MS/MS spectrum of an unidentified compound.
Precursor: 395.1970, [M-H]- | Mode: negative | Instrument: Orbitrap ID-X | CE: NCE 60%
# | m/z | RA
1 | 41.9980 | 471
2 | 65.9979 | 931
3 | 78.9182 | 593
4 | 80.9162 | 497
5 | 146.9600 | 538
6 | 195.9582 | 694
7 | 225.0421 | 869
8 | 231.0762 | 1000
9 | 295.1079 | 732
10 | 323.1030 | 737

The [M-H]- assignment implies a neutral mass of 395.1970 + 1.0073 = 396.2043 Da.
37 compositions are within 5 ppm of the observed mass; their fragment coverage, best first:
C15H32N4O6S +0.1 ppm, 67%
C18H29ClN6O2 +0.6 ppm, 67%
C21H30F2N2OS -1.0 ppm, 67%
C23H28N2O4 -1.6 ppm, 67%
Tie-break: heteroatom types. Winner C23H28N2O4 (-1.6 ppm, RDBE 11); runner-up C15H32N4O6S needs more element kinds.
Subformula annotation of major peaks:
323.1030 C18H15N2O4-, loss of C5H12
295.1079 C17H15N2O3-, loss of C6H12O
231.0762 C12H11N2O3-, loss of C11H16O
41.9980 CNO-, loss of C22H27NO3; cyanate
Assign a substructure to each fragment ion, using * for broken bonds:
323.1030 *Oc1ccc(C(=O)Nc2ccc(O*)c(N3CCCCC3=O)c2)cc1
231.0762 *Oc1ccc(NC(*)=O)cc1N1CCCCC1=O
Compound: CCCCOc1ccc(C(=O)Nc2ccc(OC)c(N3CCCCC3=O)c2)cc1; Formula: C23H28N2O4
